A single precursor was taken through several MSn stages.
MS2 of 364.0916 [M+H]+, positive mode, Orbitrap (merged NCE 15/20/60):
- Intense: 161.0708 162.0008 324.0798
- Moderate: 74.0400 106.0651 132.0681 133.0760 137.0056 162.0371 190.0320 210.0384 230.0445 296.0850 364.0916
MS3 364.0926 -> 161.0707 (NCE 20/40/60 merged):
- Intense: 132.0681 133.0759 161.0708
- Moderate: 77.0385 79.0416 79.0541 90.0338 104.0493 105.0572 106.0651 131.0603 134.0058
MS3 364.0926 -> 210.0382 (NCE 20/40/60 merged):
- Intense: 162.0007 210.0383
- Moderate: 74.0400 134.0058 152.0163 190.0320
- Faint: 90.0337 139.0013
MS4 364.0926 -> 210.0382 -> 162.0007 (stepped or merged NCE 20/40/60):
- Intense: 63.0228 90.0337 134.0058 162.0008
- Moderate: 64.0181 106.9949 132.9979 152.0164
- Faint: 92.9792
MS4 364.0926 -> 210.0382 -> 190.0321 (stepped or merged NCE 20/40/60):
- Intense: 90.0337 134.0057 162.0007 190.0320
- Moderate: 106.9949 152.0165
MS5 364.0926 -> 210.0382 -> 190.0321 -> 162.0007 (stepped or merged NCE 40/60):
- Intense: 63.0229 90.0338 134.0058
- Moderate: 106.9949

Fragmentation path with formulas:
C17H16F2N3O2S+ -(C8H7F2NOS)-> C9H9N2O+
C17H16F2N3O2S+ -(C7H7FN2O)-> C10H9FNOS+ -(C2H5F)-> C8H4NOS+
C17H16F2N3O2S+ -(C7H7FN2O)-> C10H9FNOS+ -(FH)-> C10H8NOS+ -(C2H4)-> C8H4NOS+
Which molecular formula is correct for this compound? C17H15F2N3O2S. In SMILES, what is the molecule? O=C(NCCn1cc(-c2ccoc2)cn1)c1ccccc1SC(F)F.
